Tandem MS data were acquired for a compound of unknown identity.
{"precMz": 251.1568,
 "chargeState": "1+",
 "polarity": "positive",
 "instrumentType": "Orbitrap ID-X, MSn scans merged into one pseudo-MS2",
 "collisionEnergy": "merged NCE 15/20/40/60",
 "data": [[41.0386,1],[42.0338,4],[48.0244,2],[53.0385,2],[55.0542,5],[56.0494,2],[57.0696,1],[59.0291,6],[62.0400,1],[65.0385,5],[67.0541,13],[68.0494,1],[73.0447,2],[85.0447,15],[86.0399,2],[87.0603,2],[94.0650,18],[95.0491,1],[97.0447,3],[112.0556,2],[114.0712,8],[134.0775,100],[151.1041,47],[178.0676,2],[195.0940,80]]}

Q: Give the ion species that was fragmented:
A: [M+H]+
Q: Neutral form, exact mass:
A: 250.1493
Q: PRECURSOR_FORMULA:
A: C11H21F2N2O2+
Q: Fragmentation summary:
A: 195.0940 C7H13F2N2O2+, 151.1041 C6H13F2N2+, 134.0775 C6H10F2N+, 114.0712 C6H9FN+, 94.0650 C6H8N+, 85.0447 C5H6F+, 67.0541 C5H7+, 59.0291 C3H4F+
Q: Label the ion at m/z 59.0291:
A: C3H4F+
Q: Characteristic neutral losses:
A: C4H8 (butene) to 195.0940, C5H8O2 (a Boc group, as isobutene + CO2) to 151.1041
Q: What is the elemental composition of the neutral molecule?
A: C11H20F2N2O2
Q: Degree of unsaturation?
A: 2
Q: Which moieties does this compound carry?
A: secondary amine, carbamate, piperidine
Q: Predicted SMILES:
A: CC(C)(C)OC(=O)NCC1CCC(F)(F)CN1
